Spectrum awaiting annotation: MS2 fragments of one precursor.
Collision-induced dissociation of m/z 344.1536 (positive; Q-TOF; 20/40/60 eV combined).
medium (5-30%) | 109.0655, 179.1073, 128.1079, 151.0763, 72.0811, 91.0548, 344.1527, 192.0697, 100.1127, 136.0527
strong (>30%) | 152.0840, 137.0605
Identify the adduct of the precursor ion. [M+H]+. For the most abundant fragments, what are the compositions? 192.0697 C7H14NO3S+, 152.0840 C9H12O2+, 151.0763 C9H11O2+, 137.0605 C8H9O2+, 128.1079 C7H14NO+, 109.0655 C7H9O+, 91.0548 C7H7+, 72.0811 C4H10N+. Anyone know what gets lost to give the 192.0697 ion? C9H12O2. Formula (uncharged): C16H25NO5S. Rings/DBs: 5. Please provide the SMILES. CCN(CC)C(=O)C(C)S(=O)(=O)c1cc(OC)c(OC)cc1C.
